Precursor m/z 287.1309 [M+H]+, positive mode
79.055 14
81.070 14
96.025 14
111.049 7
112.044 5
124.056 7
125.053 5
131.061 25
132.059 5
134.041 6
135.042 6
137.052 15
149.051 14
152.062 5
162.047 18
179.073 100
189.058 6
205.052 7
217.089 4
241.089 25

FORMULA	C15H15FN4O
FRAGMENTS	241.089 C13H10FN4+; 179.073 C8H8FN4+; 162.047 C8H5FN3+; 96.025 C5H3FN+; 81.070 C6H9+
SMILES	O=C(Nc1ccn(-c2ncccc2F)n1)C1CC12CCC2
INSTRUMENT	Bruker timsTOF Pro 2
COLLISION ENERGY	40 eV
CCS	167.3
